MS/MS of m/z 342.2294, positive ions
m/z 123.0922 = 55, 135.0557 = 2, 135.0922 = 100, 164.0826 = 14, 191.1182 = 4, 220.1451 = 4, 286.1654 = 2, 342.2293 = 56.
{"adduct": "[M+H]+", "neutral_mass": "341.2216", "candidate_formulas": "C19H27N5O (+1.7 ppm), C19H35NS2 (+3.0 ppm), C11H31N7O3S (+3.6 ppm); 18 CHNOPSFCl formulas within 10 ppm", "formula": "C19H27N5O", "precursor_ion": "C19H28N5O+", "rdbe": "9", "groups": "amide, pyridine, pyrazole", "smiles": "CN(C)c1ncccc1CNC(=O)c1cc(C2CC2)nn1C(C)(C)C", "instrument": "Bruker timsTOF Pro 2", "collision_energy": "20 eV", "ccs": "192.1"}
